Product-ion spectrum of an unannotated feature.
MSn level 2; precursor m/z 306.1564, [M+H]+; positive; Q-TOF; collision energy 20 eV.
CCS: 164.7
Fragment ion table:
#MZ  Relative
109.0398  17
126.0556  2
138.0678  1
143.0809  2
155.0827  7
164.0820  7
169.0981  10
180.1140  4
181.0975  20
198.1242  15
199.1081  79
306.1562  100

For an [M+H]+ ion, the uncharged species has mass 306.1564 - 1.0073 = 305.1491 Da.
We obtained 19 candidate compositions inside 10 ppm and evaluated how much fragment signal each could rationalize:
C14H19N5O3 +1.1 ppm, 100%
C11H20FN5O4 -2.7 ppm, 95%
C12H24N3O4P -4.3 ppm, 95%
C11H23N5O3S -10.0 ppm, 95%
Given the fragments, C14H19N5O3 is the most plausible formula (+1.1 ppm; RDBE 8).
Product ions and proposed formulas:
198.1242 C9H16N3O2+, loss of C5H4N2O
181.0975 C9H13N2O2+, loss of C5H7N3O
169.0981 C8H13N2O2+, loss of C6H7N3O
164.0820 C8H10N3O+, loss of C6H10N2O2
109.0398 C5H5N2O+, loss of C9H15N3O2
Q: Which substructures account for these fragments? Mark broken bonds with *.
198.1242 *N1CC(N2CC(C(=O)NC)CC2=O)C1
181.0975 *CC(C*)N1CC(C(=O)NC)CC1=O
164.0820 *C1CN(C(=O)c2cn[nH]c2C)C1
109.0398 *C(=O)c1cn[nH]c1C
Pretty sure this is CNC(=O)C1CC(=O)N(C2CN(C(=O)c3cn[nH]c3C)C2)C1 - formula checks out as C14H19N5O3.
